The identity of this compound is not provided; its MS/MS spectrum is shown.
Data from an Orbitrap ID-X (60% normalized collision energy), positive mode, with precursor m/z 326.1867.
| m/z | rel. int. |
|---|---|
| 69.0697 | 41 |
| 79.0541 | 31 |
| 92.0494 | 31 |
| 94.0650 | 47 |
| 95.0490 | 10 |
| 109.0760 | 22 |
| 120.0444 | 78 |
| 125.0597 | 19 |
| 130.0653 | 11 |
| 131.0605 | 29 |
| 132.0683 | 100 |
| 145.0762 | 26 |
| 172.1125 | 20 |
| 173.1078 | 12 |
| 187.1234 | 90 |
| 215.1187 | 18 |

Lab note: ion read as [M+H]+, so M = 326.1867 - 1.0073 = 325.1794 Da.
14 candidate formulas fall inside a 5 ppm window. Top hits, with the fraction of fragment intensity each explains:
C12H23N9S -0.9 ppm, 79%
C19H23N3O2 +1.2 ppm, 100%
C16H24FN3O3 -2.3 ppm, 97%
C14H24ClN7 +3.9 ppm, 82%
C19H23N3O2 was retained as the molecular formula: +1.2 ppm, RDBE 10, best fragment agreement.
Main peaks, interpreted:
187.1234 C12H15N2+, loss of C7H9NO2
132.0683 C8H8N2+, loss of C11H16NO2
120.0444 C7H6NO+, loss of C12H18N2O
94.0650 C6H8N+, loss of C13H16N2O2
92.0494 C6H6N+, loss of C13H18N2O2
79.0541 C6H7+, loss of C13H17N3O2
69.0697 C5H9+, loss of C14H15N3O2
Pieces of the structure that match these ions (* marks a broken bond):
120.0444 *C(=O)Nc1ccccc1
79.0541 *c1ccccc1
69.0697 *CCCCC*
Compound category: Benzenoids > Benzene and substituted derivatives > Anilides
Structure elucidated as Nc1ccccc1NC(=O)CCCCCC(=O)Nc1ccccc1; its formula is C19H23N3O2.
